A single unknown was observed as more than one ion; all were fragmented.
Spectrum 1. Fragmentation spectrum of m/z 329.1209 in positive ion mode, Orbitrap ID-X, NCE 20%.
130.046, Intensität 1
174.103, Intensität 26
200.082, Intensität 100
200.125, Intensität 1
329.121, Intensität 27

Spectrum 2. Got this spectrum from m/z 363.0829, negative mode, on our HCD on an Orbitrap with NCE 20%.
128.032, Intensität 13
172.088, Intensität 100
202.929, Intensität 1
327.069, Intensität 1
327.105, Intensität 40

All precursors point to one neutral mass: 328.1136 from 329.1209 as [M+H]+; 328.1135 from 363.0829 as [M+Cl]-.
1. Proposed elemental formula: C17H14F2N4O
2. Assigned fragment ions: from the [M+Cl]- precursor, 327.105 C17H13F2N4O-, 172.088 C10H10N3-, 128.032 C6H4F2N-
3. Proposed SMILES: n1c(C)cc(NC(=O)Nc2ccc(F)c(F)c2)n1-c1ccccc1
